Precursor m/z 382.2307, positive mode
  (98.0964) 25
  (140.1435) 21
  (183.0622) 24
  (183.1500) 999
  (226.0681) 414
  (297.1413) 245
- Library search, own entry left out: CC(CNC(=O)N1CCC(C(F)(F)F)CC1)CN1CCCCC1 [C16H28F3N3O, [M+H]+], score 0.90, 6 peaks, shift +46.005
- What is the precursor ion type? [M+H]+
- Candidate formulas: C15H35N5O2S2 (+0.5 ppm), C20H29F2N3O2 (+1.7 ppm), C12H28FN9O4 (-3.7 ppm), C23H28FN3O (+4.7 ppm), C13H26F3N9O (+5.7 ppm); 38 CHNOPSFCl formulas within 10 ppm
- Formula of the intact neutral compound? C20H29F2N3O2
- Formula, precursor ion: C20H30F2N3O2+
- Identify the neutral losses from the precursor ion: C5H11N (piperidine) to 297.1413
- What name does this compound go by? 7-(difluoromethoxy)-N-[2-methyl-3-(piperidin-1-yl)propyl]-1,2,3,4-tetrahydroisoquinoline-2-carboxamide
- Canonical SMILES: CC(CNC(=O)N1CCc2ccc(OC(F)F)cc2C1)CN1CCCCC1
- Which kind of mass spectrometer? Bruker timsTOF Pro 2
- Energy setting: 40 eV
- Collision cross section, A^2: 189.6
